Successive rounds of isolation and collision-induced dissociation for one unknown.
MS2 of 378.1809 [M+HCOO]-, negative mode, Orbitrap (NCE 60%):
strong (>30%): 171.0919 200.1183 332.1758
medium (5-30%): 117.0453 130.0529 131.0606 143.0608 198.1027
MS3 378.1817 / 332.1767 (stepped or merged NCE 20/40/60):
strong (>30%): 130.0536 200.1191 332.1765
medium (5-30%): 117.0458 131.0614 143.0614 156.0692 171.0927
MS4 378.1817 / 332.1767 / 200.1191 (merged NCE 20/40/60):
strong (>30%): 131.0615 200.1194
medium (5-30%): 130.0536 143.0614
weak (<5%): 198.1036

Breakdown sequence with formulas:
C22H24N3O3-, minus CH2O2 gives C21H22N3O-, minus C9H8O gives C12H14N3-
Q: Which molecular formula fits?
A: C21H23N3O
Q: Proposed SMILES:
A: Cc1ccc(C(=O)N2CCCC(c3nc4ccccc4[nH]3)C2)cc1C
